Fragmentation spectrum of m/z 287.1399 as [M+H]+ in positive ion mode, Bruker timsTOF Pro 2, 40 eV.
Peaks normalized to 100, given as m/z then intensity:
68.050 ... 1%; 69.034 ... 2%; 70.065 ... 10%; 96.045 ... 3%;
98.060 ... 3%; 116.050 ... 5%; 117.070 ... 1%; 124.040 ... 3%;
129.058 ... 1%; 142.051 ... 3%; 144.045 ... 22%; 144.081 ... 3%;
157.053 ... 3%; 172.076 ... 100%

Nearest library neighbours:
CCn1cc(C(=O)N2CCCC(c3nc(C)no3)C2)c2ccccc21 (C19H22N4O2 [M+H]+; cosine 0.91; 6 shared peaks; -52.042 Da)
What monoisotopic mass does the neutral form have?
286.1317
Formulas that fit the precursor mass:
C16H18N2O3 (+3.1 ppm), C7H23N6O2PS (-5.1 ppm), C8H23ClN6OS (-5.7 ppm), C12H24ClFO4 (-7.3 ppm); 30 CHNOPSFCl formulas within 10 ppm
What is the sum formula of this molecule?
C16H18N2O3
Tentative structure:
C(=O)(c1cn(CC)c2ccccc12)N1CCC(C(=O)O)C1
